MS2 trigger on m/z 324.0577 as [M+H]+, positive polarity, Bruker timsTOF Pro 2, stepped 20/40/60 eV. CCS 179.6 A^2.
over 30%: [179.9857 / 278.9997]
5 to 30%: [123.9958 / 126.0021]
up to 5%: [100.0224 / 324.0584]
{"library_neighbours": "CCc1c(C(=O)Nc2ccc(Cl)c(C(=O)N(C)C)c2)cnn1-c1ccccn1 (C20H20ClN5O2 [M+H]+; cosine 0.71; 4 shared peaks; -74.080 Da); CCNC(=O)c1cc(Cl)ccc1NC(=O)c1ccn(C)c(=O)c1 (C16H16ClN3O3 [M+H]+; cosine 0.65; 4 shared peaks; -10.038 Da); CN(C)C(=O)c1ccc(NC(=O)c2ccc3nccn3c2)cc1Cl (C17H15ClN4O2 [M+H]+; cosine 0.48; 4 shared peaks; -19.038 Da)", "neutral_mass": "323.0495", "candidate_formulas": "C12H19ClNO3PS (-2.3 ppm), C14H14ClN3O2S (+2.8 ppm), C9H20ClFNO4PS (-5.9 ppm); 86 CHNOPSFCl formulas within 10 ppm", "formula": "C14H14ClN3O2S", "precursor_ion": "C14H15ClN3O2S+", "fragments": "278.9997 C12H8ClN2O2S+, 126.0021 C5H4NOS+", "neutral_losses": "C2H7N (dimethylamine or ethylamine) to 278.9997", "rdbe": "9", "smiles": "CCNC(=O)c1cc(Cl)ccc1NC(=O)c1scnc1C"}
